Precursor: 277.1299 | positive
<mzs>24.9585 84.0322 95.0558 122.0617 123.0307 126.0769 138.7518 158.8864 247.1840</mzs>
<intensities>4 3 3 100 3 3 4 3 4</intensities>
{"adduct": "[M+H]+", "formula": "C13H16N4O3", "fragments": "122.0617 C7H8NO+, 84.0322 C3H4N2O+", "smiles": "Cc1ccc(C(=O)NCCn2cnc(C(=O)O)c2)n1C", "instrument": "Bruker timsTOF Pro 2", "collision_energy": "40 eV", "ccs": "225.0"}
